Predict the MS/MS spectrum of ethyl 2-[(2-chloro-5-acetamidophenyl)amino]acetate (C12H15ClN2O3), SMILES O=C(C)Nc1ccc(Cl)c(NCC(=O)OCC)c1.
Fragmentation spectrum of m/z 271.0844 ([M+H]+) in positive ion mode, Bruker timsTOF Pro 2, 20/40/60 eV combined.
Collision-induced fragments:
92.0499 <6>
93.0575 <7>
119.0611 <10>
120.0681 <10>
127.0187 <15>
142.0294 <3>
155.0372 <39>
197.0480 <100>
Collision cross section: 220.3
